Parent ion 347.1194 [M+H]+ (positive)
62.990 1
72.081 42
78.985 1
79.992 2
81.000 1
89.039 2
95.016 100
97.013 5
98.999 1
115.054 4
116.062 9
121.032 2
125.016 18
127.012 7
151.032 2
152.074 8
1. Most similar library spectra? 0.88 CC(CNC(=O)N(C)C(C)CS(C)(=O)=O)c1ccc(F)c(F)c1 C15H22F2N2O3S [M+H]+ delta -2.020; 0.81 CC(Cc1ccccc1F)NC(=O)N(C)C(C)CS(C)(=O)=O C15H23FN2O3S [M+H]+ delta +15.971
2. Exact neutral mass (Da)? 346.1118
3. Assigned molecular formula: C15H23ClN2O3S
4. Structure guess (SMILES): CC(CS(C)(=O)=O)N(C)C(=O)NCCCc1ccc(Cl)cc1
5. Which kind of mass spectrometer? Bruker timsTOF Pro 2
6. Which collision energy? 60 eV
7. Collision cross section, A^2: 173.4
